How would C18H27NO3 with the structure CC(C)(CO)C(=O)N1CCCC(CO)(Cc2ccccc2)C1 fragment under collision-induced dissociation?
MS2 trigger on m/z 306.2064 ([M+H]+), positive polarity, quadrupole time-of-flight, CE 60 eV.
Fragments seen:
91.0548	100	C7H7+
105.0706	31	C8H9+
96.0814	28	C6H10N+
129.0701	20	C10H9+
128.0625	18	C10H8+
117.0704	13	C9H9+
82.0656	12	C5H8N+
73.0655	12	C4H9O+
